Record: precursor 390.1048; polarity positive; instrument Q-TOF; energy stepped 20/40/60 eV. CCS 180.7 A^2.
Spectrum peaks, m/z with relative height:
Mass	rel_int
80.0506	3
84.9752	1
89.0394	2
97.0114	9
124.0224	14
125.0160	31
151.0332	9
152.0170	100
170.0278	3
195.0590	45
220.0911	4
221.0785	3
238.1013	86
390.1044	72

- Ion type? [M+H]+
- Determine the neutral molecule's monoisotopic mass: 389.0965
- What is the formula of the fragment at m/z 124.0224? C6H6NS+
- Deduce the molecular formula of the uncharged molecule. C19H20ClN3O2S
- What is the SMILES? O=C(Cc1ccccc1Cl)N1CCN(C(=O)c2csc(C3CC3)n2)CC1
- Compound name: 2-(2-chlorophenyl)-1-[4-(2-cyclopropyl-1,3-thiazole-4-carbonyl)piperazin-1-yl]ethan-1-one
